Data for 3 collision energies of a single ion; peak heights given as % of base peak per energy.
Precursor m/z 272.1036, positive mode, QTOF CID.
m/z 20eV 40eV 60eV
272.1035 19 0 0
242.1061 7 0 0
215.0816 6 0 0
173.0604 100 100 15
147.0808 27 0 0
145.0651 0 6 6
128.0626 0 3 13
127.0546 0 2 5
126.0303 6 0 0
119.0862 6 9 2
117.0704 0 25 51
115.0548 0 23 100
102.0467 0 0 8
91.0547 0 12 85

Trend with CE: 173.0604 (C11H9O2+) dominant early, 115.0548 (C9H7+) dominant late.
Adduct: [M+H]+
Fragments: 173.0604 C11H9O2+, 147.0808 C10H11O+, 128.0626 C10H8+, 117.0704 C9H9+, 115.0548 C9H7+
Formula: C14H13N3O3
Smiles: o1c(C(=O)Nc2nonc2C)c(C)c2cc(C)ccc12
